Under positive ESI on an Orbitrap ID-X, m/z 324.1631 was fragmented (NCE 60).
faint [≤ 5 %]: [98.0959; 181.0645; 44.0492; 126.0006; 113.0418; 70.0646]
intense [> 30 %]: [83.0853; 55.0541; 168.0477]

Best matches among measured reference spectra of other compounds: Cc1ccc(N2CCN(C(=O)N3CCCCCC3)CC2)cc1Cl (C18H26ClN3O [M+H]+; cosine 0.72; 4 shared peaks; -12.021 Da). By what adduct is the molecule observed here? [M+H]+. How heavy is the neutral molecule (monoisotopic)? 323.1555. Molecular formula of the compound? C17H25NO3S. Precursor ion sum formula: C17H26NO3S+. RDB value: 6. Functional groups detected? ester, amide, thiophene. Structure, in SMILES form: CCOC(=O)c1cc(C(C)C)sc1NC(=O)C1CCCCC1.
